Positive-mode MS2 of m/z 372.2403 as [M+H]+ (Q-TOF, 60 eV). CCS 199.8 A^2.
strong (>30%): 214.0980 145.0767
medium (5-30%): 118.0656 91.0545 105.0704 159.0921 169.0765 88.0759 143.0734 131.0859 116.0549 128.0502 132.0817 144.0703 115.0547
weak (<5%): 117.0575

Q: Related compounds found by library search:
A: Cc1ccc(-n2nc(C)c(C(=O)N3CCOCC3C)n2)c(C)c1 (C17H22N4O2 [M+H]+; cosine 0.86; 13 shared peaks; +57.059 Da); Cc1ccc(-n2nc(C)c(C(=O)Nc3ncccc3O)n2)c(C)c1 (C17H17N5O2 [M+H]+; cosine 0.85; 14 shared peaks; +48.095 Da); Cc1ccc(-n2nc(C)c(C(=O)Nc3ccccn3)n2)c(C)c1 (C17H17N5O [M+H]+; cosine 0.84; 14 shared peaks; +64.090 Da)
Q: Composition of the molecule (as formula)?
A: C20H29N5O2
Q: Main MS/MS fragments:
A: 214.0980 C12H12N3O+, 169.0765 C11H9N2+, 105.0704 C8H9+, 91.0545 C7H7+, 88.0759 C4H10NO+
Q: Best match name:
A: 2-(2,4-dimethylphenyl)-5-methyl-N-[2-methyl-2-(morpholin-4-yl)propyl]-2H-1,2,3-triazole-4-carboxamide
Q: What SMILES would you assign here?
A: Cc1ccc(-n2nc(C)c(C(=O)NCC(C)(C)N3CCOCC3)n2)c(C)c1
